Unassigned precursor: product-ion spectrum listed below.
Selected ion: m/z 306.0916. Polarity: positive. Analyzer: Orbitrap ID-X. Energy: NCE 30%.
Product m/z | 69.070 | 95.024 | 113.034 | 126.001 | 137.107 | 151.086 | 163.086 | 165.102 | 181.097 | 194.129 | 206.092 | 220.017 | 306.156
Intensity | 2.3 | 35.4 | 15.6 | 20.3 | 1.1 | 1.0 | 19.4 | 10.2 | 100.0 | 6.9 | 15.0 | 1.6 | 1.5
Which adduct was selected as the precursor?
[M+H]+
Molecular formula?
C14H15N3O3S
Molecular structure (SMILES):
O=C(O)c1csc(NC(=O)c2ccn(C3CCCC3)n2)c1
